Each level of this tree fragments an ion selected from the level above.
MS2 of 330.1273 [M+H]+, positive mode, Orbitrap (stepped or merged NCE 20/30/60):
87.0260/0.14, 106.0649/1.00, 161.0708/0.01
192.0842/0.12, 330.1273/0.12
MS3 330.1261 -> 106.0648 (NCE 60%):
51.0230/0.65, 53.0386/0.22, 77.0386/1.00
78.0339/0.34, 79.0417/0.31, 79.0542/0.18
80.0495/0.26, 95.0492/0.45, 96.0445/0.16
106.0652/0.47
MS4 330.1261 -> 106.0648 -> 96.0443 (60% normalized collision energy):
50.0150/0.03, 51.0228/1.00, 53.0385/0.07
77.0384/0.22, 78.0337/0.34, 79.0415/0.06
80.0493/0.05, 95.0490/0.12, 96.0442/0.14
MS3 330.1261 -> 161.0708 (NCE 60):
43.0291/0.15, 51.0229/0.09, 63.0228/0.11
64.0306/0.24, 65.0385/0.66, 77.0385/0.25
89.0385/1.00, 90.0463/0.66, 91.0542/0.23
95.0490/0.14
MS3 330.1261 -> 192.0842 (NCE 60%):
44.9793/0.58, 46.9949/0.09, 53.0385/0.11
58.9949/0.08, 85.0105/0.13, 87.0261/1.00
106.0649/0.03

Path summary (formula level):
C17H20N3O2S+ -(C10H12N2O2S)-> C7H8N+
C17H20N3O2S+ -(C8H11NOS)-> C9H9N2O+
Question: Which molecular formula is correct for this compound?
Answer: C17H19N3O2S
Question: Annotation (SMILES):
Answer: C(CNC(=O)c1ccc(OC2CCSC2)nc1)c1ccncc1
